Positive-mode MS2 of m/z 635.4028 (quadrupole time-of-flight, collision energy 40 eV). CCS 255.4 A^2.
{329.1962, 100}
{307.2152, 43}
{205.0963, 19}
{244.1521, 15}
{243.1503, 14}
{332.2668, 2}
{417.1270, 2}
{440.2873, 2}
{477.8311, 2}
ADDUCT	[2M+Na]+
FORMULA	C16H26N4O2
SMILES	CCn1nc(C(C)C)cc1C(=O)N(C)C1(C(N)=O)CCCC1
